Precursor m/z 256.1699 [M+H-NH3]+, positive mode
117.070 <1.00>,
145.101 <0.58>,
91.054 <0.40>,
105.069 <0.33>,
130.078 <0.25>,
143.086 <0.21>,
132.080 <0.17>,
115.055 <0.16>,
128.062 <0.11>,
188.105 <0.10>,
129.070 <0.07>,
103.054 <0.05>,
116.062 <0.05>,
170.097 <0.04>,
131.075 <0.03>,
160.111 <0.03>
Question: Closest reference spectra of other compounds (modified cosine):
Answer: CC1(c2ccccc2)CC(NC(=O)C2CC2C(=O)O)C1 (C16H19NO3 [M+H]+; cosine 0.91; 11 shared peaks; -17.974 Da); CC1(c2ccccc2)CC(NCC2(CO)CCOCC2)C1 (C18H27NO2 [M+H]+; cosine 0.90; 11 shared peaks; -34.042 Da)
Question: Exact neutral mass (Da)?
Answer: 272.1889
Question: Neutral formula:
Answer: C17H24N2O
Question: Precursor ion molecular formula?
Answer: C17H22NO+
Question: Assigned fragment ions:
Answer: 145.101 C11H13+; 130.078 C10H10+; 117.070 C9H9+; 105.069 C8H9+; 91.054 C7H7+
Question: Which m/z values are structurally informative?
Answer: 91.054 = benzyl/tropylium
Question: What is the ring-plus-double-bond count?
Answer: 7
Question: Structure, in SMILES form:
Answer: CCC1c2ccccc2CCN1C(=O)CC1(N)CCC1
Question: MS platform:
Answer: Bruker timsTOF Pro 2
Question: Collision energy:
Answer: 40 eV
Question: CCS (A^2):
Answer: 160.2
